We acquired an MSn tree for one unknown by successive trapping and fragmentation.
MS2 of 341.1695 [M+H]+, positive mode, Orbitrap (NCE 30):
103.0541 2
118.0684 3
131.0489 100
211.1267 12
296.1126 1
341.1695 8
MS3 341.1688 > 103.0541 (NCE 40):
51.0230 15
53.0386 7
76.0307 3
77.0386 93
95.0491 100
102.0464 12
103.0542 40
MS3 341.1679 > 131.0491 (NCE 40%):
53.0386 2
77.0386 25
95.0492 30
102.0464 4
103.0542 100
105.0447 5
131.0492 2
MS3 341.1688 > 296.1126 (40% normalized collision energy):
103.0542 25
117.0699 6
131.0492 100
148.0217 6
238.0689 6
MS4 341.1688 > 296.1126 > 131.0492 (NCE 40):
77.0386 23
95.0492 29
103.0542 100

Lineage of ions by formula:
C20H25N2OS+ -(C12H18N2OS)-> C8H7+
C20H25N2OS+ -(C11H18N2S)-> C9H7O+
C20H25N2OS+ -(C2H7N)-> C18H18NOS+ -(C9H11NS)-> C9H7O+
{"formula": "C20H24N2OS", "class": "Cinnamic acids and derivatives / Cinnamic acid amides", "name": "Cinanserin", "smiles": "CN(C)CCCSc1ccccc1NC(=O)C=Cc1ccccc1"}
